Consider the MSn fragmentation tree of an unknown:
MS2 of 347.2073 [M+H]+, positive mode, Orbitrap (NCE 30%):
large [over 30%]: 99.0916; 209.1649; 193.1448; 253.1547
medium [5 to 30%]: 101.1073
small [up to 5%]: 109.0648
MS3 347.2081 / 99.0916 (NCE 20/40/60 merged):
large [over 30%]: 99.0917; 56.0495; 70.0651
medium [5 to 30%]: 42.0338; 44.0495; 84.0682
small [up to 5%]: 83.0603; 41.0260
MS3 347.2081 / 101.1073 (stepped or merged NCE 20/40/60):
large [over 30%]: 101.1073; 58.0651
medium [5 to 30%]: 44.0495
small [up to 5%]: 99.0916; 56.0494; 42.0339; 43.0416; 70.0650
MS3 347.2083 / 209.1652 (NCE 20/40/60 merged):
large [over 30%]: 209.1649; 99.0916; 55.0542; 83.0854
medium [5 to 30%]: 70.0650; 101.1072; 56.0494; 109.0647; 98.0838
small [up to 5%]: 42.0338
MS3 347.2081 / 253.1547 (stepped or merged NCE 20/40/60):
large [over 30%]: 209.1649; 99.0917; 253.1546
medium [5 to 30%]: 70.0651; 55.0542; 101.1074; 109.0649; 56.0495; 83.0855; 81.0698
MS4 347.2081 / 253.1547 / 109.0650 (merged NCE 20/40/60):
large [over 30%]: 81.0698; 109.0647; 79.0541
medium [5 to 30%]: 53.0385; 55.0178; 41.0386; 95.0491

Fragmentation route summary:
C18H27N4O3+, minus C13H16N2O3 gives C5H11N2+
C18H27N4O3+, minus C13H14N2O3 gives C5H13N2+
C18H27N4O3+, minus C6H6N2O2 gives C12H21N2O+
C18H27N4O3+, minus C5H6N2 gives C13H21N2O3+, minus C6H12N2O2 gives C7H9O+
1. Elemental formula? C18H26N4O3
2. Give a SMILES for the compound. O=C(O)C(C(=O)N1CCN(CCc2cnccn2)CC1)C1CCCC1
